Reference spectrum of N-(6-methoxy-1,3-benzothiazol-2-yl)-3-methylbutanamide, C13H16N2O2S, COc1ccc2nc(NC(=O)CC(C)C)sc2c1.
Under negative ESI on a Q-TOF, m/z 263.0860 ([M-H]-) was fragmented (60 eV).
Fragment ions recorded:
big peaks: 135.987, 162.997
mid-size peaks: 89.997, 108.975, 164.005, 204.053
small peaks: 84.976
CCS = 164.8
